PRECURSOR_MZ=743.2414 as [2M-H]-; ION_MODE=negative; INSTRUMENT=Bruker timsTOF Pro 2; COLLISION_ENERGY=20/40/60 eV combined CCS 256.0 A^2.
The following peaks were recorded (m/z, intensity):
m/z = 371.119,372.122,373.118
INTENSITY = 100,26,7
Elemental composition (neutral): C18H20N4O3S
